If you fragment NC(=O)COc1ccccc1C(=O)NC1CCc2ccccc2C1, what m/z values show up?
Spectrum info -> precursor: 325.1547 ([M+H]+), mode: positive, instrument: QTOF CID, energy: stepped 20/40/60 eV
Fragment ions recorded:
dominant (over 30%) | 121.029 [C7H5O2+]
intermediate (5 to 30%) | 178.050 [C9H8NO3+]; 131.086 [C10H11+]; 325.156 [C19H21N2O3+]; 150.055 [C8H8NO2+]; 280.134 [C18H18NO2+]; 91.054 [C7H7+]; 93.033 [C6H5O+]; 148.113 [C10H14N+]
minor (up to 5%) | 308.128 [C19H18NO3+]; 65.038 [C5H5+]
CCS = 178.9
